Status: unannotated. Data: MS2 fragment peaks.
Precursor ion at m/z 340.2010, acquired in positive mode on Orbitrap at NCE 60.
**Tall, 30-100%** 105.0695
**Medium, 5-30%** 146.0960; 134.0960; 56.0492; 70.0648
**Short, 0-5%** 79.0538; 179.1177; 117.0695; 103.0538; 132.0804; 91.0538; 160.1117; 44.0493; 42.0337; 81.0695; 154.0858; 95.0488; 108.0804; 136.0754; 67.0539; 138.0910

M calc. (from [M+H]+): 340.2010 - 1.0073 = 339.1937 Da
14 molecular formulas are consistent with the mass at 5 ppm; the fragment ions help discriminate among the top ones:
C15H26ClN7 -0.3 ppm, 98%
C13H22FN9O +1.7 ppm, 99%
C20H25N3O2 -2.8 ppm, 100%
Fragments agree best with C20H25N3O2, which has 10 rings plus double bonds and a -2.8 ppm error.
Subformula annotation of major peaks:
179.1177 C10H15N2O+, loss of C10H11NO
146.0960 C10H12N+, loss of C10H14N2O2
134.0960 C9H12N+, loss of C11H14N2O2
117.0695 C9H9+, loss of C11H17N3O2
105.0695 C8H9+, loss of C12H17N3O2
79.0538 C6H7+, loss of C14H19N3O2
70.0648 C4H8N+, loss of C16H18N2O2
56.0492 C3H6N+, loss of C17H20N2O2
Substructures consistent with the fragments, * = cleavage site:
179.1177 *CCN(*)Cc1noc2c1CCCC2
105.0695 *C(*)Cc1ccccc1
79.0538 *c1ccccc1
56.0492 *CCCN*
Conclusion: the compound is O=C1NCCCN(Cc2noc3c2CCCC3)C1Cc1ccccc1, formula C20H25N3O2.
